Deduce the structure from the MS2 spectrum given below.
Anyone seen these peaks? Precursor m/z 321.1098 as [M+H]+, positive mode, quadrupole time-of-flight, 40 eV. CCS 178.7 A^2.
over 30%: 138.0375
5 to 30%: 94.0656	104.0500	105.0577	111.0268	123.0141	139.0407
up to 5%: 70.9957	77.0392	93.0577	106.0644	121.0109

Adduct [M+H]+ -> M = 321.1098 - 1.0073 = 320.1025 Da
70 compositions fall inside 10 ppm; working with C16H20N2OS2 (+2.6 ppm; RDBE 8).
Annotated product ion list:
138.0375 C7H8NS+, loss of C9H13NOS
123.0141 C6H5NS+, loss of C10H16NOS
111.0268 C6H7S+, loss of C10H14N2OS
94.0656 C6H8N+, loss of C10H13NOS2
Cleaved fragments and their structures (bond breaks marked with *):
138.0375 *Cc1cnc(C2CC2)s1
123.0141 *c1cnc(C2CC2)s1
111.0268 *CC(*)c1ccsc1
Solution: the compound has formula C16H20N2OS2 and SMILES OCC1CN(Cc2cnc(C3CC3)s2)CC1c1ccsc1.
